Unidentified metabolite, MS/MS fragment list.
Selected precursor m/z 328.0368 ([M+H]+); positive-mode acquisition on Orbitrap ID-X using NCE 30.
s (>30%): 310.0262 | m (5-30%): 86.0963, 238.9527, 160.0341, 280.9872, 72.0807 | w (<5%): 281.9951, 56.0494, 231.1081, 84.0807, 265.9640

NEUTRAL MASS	327.0292
PRECURSOR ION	C14H19BrNOS+
FRAGMENTS	310.0262 C14H17BrNS+, 280.9872 C12H12BrNS+, 238.9527 C10H8BrS+, 160.0341 C10H8S+, 86.0963 C5H12N+
NEUTRAL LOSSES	H2O (water) to 310.0262
FORMULA	C14H18BrNOS
RDBE	6
GROUPS	alcohol; tertiary amine; benzene ring; thiophene; aryl bromide
SMILES	CCN(CC)CC(O)c1cc2cc(Br)ccc2s1
